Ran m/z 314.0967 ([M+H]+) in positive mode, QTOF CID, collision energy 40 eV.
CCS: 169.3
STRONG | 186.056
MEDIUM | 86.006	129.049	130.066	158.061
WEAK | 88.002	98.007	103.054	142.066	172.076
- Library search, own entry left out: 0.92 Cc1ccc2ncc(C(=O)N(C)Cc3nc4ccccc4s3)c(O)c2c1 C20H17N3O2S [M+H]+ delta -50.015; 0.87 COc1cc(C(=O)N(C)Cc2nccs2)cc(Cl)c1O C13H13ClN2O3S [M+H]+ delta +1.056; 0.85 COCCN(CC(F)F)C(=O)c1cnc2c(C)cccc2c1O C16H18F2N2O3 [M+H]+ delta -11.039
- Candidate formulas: C7H15F4N3O6 (-0.9 ppm), C14H9F2N7 (+2.2 ppm), C16H15N3O2S (+3.0 ppm), C8H16F5N3O2S (+3.5 ppm), C13H11N7O3 (-9.3 ppm); 52 CHNOPSFCl formulas within 10 ppm
- Candidate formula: C16H15N3O2S
- What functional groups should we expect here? amide, benzene ring, pyridine, thiazole
- In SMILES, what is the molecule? c1ccc2c(O)c(C(=O)N(C)Cc3nccs3)cnc2c1C
